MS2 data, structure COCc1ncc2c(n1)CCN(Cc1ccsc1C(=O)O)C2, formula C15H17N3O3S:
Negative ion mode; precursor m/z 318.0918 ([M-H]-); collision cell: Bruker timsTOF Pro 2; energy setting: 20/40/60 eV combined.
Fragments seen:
(91.030, 5%);(97.012, 7%);(123.055, 10%);(149.072, 74%);(176.083, 88%);(240.113, 3%);(272.088, 4%);(274.103, 100%)
Collision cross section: 181.2
